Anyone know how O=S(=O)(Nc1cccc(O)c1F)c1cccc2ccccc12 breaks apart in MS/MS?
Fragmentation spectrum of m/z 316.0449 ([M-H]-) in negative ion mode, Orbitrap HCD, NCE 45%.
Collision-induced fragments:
58.0093/5
92.0136/3
105.0215/20 = C6H3NO-
125.0276/94
126.0354/100
143.0496/32
168.9832/10 = C6H3NO3S-
188.9895/3
191.0164/7 = C10H7O2S-
193.0651/5
203.0734/3
204.0810/17
231.0682/73
232.0759/80
252.0823/30
316.0442/37 = C16H11FNO3S-
